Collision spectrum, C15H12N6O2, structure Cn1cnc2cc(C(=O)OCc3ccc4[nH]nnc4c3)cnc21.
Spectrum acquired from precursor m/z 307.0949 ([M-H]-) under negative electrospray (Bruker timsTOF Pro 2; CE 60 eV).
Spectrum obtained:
Intense [>30%]: 105.0451, 132.0562 [C7H6N3-] | Moderate [5-30%]: 106.0407 | Faint [<5%]: 78.0339, 81.0452
Ion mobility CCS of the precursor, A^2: 194.2
